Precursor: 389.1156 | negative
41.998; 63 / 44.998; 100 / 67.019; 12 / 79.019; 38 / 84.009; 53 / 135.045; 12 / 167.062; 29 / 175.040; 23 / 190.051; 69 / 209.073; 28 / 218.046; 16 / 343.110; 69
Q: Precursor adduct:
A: [M+HCOO]-
Q: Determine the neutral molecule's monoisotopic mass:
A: 344.1172
Q: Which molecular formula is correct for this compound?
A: C18H17FN2O4
Q: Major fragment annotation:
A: 343.110 C18H16FN2O4-; 190.051 C10H8NO3-; 41.998 CNO-
Q: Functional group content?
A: alcohol, urea, benzene ring, furan, aryl fluoride
Q: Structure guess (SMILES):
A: O=C(NCc1ccc(F)cc1)NCC(O)c1ccc(-c2ccco2)o1
Q: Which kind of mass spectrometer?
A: Orbitrap ID-X, MSn scans merged into one pseudo-MS2
Q: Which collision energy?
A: NCE 15/20/40/60 merged
